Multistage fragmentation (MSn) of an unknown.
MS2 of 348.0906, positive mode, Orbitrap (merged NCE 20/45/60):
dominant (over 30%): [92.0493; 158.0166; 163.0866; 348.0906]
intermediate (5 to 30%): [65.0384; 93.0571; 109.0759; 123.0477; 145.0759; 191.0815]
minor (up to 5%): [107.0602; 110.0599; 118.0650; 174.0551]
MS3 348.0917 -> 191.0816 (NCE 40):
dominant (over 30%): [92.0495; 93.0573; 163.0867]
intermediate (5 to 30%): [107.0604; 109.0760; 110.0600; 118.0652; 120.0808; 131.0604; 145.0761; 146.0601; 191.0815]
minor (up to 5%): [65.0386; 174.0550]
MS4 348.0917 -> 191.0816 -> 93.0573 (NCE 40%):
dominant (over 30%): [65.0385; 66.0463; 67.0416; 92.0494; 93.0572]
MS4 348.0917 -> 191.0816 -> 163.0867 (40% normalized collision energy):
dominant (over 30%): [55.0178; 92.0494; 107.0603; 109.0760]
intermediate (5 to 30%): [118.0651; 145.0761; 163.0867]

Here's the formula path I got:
C17H16ClFN3O2+ -(C7H5ClFN)-> C10H11N2O2+ -(C4H4NO2)-> C6H7N+
C17H16ClFN3O2+ -(C7H5ClFN)-> C10H11N2O2+ -(CO)-> C9H11N2O+
{"adduct": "[M+H]+", "formula": "C17H15ClFN3O2", "smiles": "O=C(NCc1cccnc1)C1CC(=O)N(c2ccc(Cl)c(F)c2)C1", "name": "EiM08-09420"}
